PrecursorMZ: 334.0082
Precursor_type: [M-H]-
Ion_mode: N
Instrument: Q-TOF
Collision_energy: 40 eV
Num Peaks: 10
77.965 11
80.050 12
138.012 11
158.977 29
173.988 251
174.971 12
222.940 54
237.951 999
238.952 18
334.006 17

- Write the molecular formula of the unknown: C13H15Cl2NO3S
- Structural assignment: Cc1c(Cl)cc(S(=O)(=O)NC2C=CC(CO)C2)cc1Cl
